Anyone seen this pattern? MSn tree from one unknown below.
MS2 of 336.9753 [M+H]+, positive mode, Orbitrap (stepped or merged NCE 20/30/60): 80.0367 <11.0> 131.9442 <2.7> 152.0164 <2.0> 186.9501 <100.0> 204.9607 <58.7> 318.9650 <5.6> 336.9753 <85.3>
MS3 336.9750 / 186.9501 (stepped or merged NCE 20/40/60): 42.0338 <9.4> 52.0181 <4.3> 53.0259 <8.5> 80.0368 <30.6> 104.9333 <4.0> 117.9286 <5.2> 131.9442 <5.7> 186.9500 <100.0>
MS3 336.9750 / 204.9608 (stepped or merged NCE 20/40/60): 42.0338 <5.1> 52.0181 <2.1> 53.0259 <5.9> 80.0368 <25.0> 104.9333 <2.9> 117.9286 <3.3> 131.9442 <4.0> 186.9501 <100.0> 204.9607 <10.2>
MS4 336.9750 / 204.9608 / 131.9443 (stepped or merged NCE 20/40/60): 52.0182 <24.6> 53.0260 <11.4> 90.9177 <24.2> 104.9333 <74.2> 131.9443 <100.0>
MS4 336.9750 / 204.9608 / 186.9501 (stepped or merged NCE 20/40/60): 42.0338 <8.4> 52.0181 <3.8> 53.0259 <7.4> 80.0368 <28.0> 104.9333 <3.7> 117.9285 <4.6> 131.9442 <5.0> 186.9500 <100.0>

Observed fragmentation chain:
C12H10BrN4OS+, minus C7H6N2S gives C5H4BrN2O+
Give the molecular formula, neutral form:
C12H9BrN4OS
What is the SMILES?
Cn1cc(Br)c(C(=O)Nc2nc3ccccc3s2)n1
